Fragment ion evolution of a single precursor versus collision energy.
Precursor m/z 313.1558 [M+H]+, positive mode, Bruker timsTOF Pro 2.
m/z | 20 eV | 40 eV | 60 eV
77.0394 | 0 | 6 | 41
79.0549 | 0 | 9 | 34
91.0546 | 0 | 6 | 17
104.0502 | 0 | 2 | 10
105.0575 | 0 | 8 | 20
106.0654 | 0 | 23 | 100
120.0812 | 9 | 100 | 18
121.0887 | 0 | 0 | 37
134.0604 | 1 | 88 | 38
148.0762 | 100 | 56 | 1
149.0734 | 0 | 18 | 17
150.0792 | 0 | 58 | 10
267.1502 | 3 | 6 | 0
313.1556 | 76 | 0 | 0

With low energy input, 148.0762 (C9H10NO+) is the prominent product ion; with high energy input, 106.0654 (C7H8N+) is.
Major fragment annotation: 150.0792 C8H10N2O+; 149.0734 C8H9N2O+; 148.0762 C9H10NO+; 134.0604 C8H8NO+; 121.0887 C8H11N+; 120.0812 C8H10N+; 106.0654 C7H8N+; 105.0575 C7H7N+
Molecular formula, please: C18H20N2O3
Annotation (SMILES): CN(C)c1cccc(C(=O)NC(Cc2ccccc2)C(=O)O)c1
Compound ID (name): (2S)-2-{[3-(dimethylamino)phenyl]formamido}-3-phenylpropanoic acid
